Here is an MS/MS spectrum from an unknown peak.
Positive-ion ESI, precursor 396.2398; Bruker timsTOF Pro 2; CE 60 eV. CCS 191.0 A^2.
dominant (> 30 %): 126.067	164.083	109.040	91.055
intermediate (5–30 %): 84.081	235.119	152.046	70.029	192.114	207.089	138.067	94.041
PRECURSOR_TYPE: [M+H]+. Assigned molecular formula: C22H29N5O2. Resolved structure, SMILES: COc1ccnc(NC2CCN(C(=O)NCC3(c4ccccc4)CCC3)CC2)n1. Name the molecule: 4-[(4-methoxypyrimidin-2-yl)amino]-N-[(1-phenylcyclobutyl)methyl]piperidine-1-carboxamide.
